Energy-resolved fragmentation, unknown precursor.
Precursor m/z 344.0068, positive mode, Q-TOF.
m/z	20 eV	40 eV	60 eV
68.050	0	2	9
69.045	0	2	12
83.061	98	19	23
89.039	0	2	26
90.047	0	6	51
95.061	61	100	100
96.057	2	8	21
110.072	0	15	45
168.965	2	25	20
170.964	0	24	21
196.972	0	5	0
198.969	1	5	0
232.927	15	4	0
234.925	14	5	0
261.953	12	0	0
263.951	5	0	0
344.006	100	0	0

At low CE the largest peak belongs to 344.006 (C12H15BrN3O2S+); by high CE, 95.061 (C5H7N2+) is largest.
1. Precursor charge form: [M+H]+
2. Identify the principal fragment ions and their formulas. 261.953 C8H9BrNO2S+; 232.927 C7H6BrO2S+; 168.965 C7H6Br+; 110.072 C5H8N3+; 96.057 C4H6N3+; 95.061 C5H7N2+; 90.047 C7H6+; 89.039 C7H5+
3. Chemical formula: C12H14BrN3O2S
4. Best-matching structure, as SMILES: N(Cc1cnn(C)c1)S(=O)(=O)c1cc(C)ccc1Br
